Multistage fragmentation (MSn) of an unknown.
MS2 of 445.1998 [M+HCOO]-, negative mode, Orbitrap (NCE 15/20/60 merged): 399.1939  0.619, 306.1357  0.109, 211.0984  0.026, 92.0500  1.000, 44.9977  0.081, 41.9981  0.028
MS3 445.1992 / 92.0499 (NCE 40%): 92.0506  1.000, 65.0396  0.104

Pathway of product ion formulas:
C24H25N6O3-, minus C18H19N5O3 gives C6H6N-
Neutral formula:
C23H24N6O
Q: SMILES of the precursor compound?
O=C(Nc1ccccc1)N1CCC(Nc2nc(-c3cccnc3)nc3c2CCC3)C1
